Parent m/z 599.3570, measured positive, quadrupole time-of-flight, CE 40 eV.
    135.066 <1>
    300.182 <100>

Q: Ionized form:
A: [2M+H]+
Q: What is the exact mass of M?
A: 299.1746
Q: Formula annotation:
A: C16H21N5O
Q: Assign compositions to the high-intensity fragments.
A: 300.182 C16H22N5O+
Q: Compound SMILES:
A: Cc1ccnc(-c2noc(C3CNCC34CCCCC4)n2)n1
Q: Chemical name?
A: 4-[3-(4-methylpyrimidin-2-yl)-1,2,4-oxadiazol-5-yl]-2-azaspiro[4.5]decane
